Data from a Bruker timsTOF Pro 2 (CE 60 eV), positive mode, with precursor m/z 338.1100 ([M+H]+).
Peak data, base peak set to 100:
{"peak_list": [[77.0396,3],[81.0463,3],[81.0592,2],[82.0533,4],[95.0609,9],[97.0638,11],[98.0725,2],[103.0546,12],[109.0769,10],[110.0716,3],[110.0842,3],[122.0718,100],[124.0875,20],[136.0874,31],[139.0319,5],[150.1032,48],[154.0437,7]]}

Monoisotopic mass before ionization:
337.1016
Assign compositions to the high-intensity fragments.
150.1032 C8H12N3+, 136.0874 C7H10N3+, 124.0875 C6H10N3+, 122.0718 C6H8N3+, 103.0546 C8H7+
Assignment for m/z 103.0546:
C8H7+
Determine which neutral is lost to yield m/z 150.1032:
C8H9ClOS
What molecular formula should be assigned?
C16H20ClN3OS
Anyone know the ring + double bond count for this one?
8
Which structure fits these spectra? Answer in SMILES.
c1cc(Cl)ccc1C(C)S(=O)Cc1nnc(C2CCC2)n1C
